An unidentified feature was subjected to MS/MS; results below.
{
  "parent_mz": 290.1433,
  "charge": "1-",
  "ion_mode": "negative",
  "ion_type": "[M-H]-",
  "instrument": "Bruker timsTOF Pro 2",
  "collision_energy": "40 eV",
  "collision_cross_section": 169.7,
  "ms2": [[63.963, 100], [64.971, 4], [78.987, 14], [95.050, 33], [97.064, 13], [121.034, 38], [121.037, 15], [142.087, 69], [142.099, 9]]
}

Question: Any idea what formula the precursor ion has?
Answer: C13H24NO4S-
Question: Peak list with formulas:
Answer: 142.087 C7H12NO2-, 121.034 C4H9O2S-, 95.050 C6H7O-, 78.987 CH3O2S-, 63.963 O2S-
Question: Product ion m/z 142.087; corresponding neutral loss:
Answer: C6H12O2S
Question: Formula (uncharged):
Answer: C13H25NO4S
Question: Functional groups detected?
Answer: amide, sulfone, alcohol
Question: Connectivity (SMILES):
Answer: OC1(C(=O)NCCS(=O)(=O)C(C)(C)C)CCCCC1
Question: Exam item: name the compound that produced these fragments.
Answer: 1-hydroxy-N-[2-(2-methylpropane-2-sulfonyl)ethyl]cyclohexane-1-carboxamide
